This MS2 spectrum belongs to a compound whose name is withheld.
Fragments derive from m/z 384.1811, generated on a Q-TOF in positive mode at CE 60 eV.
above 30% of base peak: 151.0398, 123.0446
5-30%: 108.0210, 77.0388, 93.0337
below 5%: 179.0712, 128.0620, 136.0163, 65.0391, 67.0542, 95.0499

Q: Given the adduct [M+H]+, what is the neutral mass? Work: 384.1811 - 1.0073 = 383.1738 Da.
10 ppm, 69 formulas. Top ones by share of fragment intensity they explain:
C15H25N7O3S -0.4 ppm, 100%
C22H25NO5 +1.4 ppm, 100%
C19H26FNO6 -1.5 ppm, 100%
Coverage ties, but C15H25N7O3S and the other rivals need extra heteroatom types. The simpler C22H25NO5 is right (+1.4 ppm; RDBE 11).
Diagnostic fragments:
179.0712 C10H11O3+, loss of C12H15NO2
151.0398 C8H7O3+, loss of C14H19NO2
128.0620 C10H8+, loss of C12H18NO5
123.0446 C7H7O2+, loss of C15H19NO3
108.0210 C6H4O2+, loss of C16H22NO3
93.0337 C6H5O+, loss of C16H21NO4
77.0388 C6H5+, loss of C16H21NO5; phenyl
Pieces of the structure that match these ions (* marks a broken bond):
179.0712 *C(=O)c1ccc(OCC)c(OC)c1
151.0398 *Oc1ccc(C(*)=O)cc1OC
123.0446 *Oc1ccc(*)cc1OC
77.0388 *c1ccccc1
The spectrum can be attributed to 1-(4-ethoxy-3-methoxybenzoyl)-4-phenylpiperidine-4-carboxylic acid, C22H25NO5, CCOc1ccc(C(=O)N2CCC(C(=O)O)(c3ccccc3)CC2)cc1OC.
